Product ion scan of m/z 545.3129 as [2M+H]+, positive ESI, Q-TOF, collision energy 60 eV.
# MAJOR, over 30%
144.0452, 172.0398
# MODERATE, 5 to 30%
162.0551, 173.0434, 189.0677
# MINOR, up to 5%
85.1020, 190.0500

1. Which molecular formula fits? C16H20N2O2
2. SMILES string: CCC(C)(CC)NC(=O)c1cc2ccccc2c(=O)[nH]1
3. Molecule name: N-(3-methylpentan-3-yl)-1-oxo-1,2-dihydroisoquinoline-3-carboxamide
